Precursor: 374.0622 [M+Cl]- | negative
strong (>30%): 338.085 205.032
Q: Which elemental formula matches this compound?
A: C19H17NO3S
Q: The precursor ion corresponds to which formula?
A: C19H17ClNO3S-
Q: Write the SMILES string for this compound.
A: Cc1cccc(NC(=O)CS(=O)(=O)c2ccc3ccccc3c2)c1
Q: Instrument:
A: Orbitrap ID-X
Q: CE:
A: NCE 20
